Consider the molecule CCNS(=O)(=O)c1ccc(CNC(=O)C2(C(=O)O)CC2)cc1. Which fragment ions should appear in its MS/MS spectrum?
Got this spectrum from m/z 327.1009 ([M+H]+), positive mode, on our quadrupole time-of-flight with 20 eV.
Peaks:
97.029 (4) C5H5O2+ | 113.024 (2) C5H5O3+ | 134.097 (100) | 198.059 (50) C9H12NO2S+ | 215.086 (5) C9H15N2O2S+ | 280.065 (4) C13H14NO4S+ | 309.092 (13) C14H17N2O4S+ | 327.102 (6) C14H19N2O5S+
CCS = 183.4
